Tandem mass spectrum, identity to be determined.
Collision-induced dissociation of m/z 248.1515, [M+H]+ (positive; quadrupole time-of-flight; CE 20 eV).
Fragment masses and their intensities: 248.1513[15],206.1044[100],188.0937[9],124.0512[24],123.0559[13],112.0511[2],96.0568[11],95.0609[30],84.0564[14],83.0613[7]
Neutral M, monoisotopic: 247.1433. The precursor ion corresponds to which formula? C12H18N5O+. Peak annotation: 206.1044 C9H12N5O+; 124.0512 C5H6N3O+; 123.0559 C6H7N2O+; 95.0609 C5H7N2+; 84.0564 C3H6N3+. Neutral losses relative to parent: C3H6 (propene) to 206.1044. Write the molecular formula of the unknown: C12H17N5O. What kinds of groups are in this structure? amide; pyrazole. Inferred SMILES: Cc1cnn(CC(=O)Nc2ccnn2C(C)C)c1.
